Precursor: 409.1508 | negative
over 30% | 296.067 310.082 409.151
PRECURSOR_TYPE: [M-H]-
Candidate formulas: C15H31N4O3PS2 (+1.4 ppm), C21H25ClF2N2O2 (+2.0 ppm), C21H22N4O5 (-2.3 ppm), C16H26Cl2F2N6 (+4.1 ppm), C14H28F2O11 (-4.6 ppm); 78 CHNOPSFCl formulas within 5 ppm
What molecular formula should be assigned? C21H22N4O5
Peak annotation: 310.082 C16H12N3O4-; 296.067 C15H10N3O4-
The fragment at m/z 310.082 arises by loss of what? C5H9NO
Which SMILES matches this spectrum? CC(C)(C)NC(=O)Cn1c(=O)n(Cc2ccc3c(c2)OCO3)c(=O)c2ncccc21
MS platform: Orbitrap ID-X
Collision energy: NCE 20
